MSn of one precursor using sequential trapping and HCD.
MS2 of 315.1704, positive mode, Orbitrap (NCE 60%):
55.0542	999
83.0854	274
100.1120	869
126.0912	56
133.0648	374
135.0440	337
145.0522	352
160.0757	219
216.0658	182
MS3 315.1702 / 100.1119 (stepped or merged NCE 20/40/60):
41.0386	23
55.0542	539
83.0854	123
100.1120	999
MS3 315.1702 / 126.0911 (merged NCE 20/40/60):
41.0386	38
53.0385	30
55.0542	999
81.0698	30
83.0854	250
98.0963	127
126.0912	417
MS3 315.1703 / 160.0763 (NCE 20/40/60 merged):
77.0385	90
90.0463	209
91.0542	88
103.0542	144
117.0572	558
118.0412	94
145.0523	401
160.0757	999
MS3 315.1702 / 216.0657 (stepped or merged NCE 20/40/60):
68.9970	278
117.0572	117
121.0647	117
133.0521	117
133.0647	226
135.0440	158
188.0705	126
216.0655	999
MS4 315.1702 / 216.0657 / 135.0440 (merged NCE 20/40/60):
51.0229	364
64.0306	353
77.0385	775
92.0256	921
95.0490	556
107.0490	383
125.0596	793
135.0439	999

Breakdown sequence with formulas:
C18H23N2O3+, minus C12H9NO3 gives C6H14N+
C18H23N2O3+, minus C11H11NO2 gives C7H12NO+
C18H23N2O3+, minus C8H13NO2 gives C10H10NO+
C18H23N2O3+, minus C6H13N gives C12H10NO3+
{"adduct": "[M+H]+", "formula": "C18H22N2O3", "smiles": "COc1cccc(-c2cc(CC(=O)N3CCCCC3C)no2)c1"}
